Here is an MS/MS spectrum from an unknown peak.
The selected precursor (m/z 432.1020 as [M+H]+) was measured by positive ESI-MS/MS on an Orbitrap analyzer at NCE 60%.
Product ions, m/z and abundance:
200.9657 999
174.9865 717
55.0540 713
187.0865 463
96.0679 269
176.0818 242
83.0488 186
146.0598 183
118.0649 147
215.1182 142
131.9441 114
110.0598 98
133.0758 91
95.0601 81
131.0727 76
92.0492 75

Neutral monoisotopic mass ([M+H]+): 432.1020 - 1.0073 = 431.0947 Da
Allowing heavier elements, C19H22BrN5O2 fits at -2.2 ppm (RDBE 11).
Can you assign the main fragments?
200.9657 C6H6BrN2O+, loss of C13H17N3O
187.0865 C11H11N2O+, loss of C8H12BrN3O
176.0818 C9H10N3O+, loss of C10H13BrN2O
174.9865 C5H8BrN2+, loss of C14H15N3O2
96.0679 C5H8N2+, loss of C14H15BrN3O2
83.0488 C5H7O+, loss of C14H16BrN5O
55.0540 C4H7+, loss of C15H16BrN5O2
Bond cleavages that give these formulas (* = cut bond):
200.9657 *C(=O)c1c(Br)c(C)nn1C
174.9865 *c1c(Br)c(C)nn1C
96.0679 *c1c(C)nn(C)c1*
83.0488 *C(=O)C1CCC1
Spectrum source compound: CC(=NNC(=O)c1c(Br)c(C)nn1C)c1cccc(NC(=O)C2CCC2)c1, C19H22BrN5O2.
